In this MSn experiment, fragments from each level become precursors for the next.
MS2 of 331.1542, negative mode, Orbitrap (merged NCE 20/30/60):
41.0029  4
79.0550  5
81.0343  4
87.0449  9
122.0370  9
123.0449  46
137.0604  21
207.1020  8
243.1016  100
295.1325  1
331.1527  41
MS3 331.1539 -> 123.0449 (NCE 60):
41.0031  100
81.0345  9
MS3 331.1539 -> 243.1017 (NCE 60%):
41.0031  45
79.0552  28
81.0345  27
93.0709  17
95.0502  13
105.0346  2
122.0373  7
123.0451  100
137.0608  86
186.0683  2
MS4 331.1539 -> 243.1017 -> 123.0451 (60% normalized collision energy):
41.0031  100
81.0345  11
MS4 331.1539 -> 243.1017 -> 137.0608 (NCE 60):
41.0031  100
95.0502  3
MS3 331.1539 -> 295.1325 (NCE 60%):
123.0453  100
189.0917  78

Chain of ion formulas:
C19H23O5- -(C12H16O3)-> C7H7O2-
C19H23O5- -(C4H8O2)-> C15H15O3- -(C8H8O)-> C7H7O2-
C19H23O5- -(C4H8O2)-> C15H15O3- -(C7H6O)-> C8H9O2-
C19H23O5- -(H4O2)-> C19H19O3-
ADDUCT	[M-H]-
FORMULA	C19H24O5
NAME	1-[2-hydroxy-4-(3-hydroxy-5-methylphenoxy)-6-methylphenyl]-3-methylbutane-2,3-diol
SMILES	Cc1cc(O)cc(Oc2cc(C)c(CC(O)C(C)(C)O)c(O)c2)c1
